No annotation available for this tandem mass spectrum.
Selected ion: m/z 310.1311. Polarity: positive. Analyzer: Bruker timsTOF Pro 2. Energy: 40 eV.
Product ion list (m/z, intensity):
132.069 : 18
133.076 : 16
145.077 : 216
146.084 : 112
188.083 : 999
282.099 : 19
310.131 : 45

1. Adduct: [M+H]+
2. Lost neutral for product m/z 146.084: C7H6N3O2
3. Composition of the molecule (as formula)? C16H15N5O2
4. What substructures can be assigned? nitrile, pyridine, imidazole, pyrimidine
5. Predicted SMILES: CCn1cc(C#N)c(=O)n(Cc2c(C)nc3ccccn23)c1=O
